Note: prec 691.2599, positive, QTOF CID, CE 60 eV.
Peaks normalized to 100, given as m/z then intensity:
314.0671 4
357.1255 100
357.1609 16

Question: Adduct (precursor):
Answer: [2M+Na]+
Question: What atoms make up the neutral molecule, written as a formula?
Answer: C17H22N2O3S
